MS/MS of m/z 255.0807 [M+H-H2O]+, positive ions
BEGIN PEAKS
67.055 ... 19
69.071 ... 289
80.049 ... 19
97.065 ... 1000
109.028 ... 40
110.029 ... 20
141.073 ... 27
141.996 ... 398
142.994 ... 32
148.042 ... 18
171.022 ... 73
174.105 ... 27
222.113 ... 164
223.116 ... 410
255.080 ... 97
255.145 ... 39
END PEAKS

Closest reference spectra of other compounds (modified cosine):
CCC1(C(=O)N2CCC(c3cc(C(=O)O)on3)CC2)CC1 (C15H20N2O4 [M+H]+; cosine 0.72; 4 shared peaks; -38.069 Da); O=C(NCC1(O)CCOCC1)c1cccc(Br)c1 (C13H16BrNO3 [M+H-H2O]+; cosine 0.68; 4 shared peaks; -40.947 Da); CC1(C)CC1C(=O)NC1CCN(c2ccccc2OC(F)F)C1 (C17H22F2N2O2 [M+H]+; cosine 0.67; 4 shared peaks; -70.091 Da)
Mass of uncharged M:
272.0831
Which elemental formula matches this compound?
C11H16N2O4S
What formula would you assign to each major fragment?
171.022 C6H7N2O2S+, 141.996 C5H4NO2S+, 97.065 C6H9O+, 69.071 C5H9+
Assigned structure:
CCCC(CNC(=O)c1cc(OC)ns1)C(=O)O
Instrument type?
Bruker timsTOF Pro 2
Energy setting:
20 eV
CCS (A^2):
156.9
